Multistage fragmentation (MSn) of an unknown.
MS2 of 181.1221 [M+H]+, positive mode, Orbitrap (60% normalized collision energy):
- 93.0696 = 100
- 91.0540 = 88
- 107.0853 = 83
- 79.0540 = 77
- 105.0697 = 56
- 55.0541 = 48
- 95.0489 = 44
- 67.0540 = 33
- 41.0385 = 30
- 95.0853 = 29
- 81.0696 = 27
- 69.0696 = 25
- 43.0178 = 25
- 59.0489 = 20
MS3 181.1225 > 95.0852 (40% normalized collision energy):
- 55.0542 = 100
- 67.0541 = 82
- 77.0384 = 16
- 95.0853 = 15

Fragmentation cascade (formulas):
C11H17O2+ -(C4H6O2)-> C7H11+
Q: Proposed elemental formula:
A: C11H16O2
Q: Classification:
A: Organoheterocyclic compounds > Benzofurans
Q: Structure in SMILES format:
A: CC1(C)CCCC2(C)OC(=O)C=C12
Q: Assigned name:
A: Dihydroactinidiolide
